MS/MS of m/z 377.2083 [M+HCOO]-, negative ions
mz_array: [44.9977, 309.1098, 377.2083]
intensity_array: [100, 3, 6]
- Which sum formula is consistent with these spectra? C19H28N2O3
- Present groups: methoxy; urea; benzene ring
- Resolved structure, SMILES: COc1cc(CNC(=O)NC2CCCC23CCOCC3)ccc1C
- Instrument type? Orbitrap ID-X
- Which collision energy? NCE 15%
